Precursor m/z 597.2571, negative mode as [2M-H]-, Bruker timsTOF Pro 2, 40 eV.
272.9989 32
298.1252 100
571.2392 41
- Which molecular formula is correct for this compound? C15H19F2NO3
